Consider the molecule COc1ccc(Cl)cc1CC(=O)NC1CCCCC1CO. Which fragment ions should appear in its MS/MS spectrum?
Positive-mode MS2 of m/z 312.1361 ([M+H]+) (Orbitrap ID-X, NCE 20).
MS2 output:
intense (> 30 %): [130.1225 [C7H16NO+], 312.1360 [C16H23ClNO3+], 155.0257 [C8H8ClO+], 112.1119 [C7H14N+], 95.0854 [C7H11+]]
moderate (5–30 %): [294.1255 [C16H21ClNO2+], 200.0471 [C9H11ClNO2+]]
faint (≤ 5 %): [202.0973]
